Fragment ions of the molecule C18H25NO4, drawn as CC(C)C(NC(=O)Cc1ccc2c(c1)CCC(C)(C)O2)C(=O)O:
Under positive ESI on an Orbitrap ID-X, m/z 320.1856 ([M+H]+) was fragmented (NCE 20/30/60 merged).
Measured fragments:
ProductMz	I(rel)
72.0806	56
118.0861	64
119.0491	9
133.0649	27
157.1012	21
175.1118	100
274.1802	15
320.1857	10
